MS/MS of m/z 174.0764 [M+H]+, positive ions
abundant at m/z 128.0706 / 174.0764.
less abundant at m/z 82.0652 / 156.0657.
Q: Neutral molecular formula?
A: C7H11NO4
Q: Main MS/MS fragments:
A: 156.0657 C7H10NO3+; 128.0706 C6H10NO2+; 82.0652 C5H8N+
Q: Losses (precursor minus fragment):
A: H2O (water) to 156.0657, CH2O2 (formic acid (or H2O + CO)) to 128.0706
Q: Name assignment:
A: trans-ACPD
Q: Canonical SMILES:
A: NC1(C(=O)O)CCC(C(=O)O)C1
Q: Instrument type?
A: Orbitrap ID-X
Q: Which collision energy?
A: NCE 20
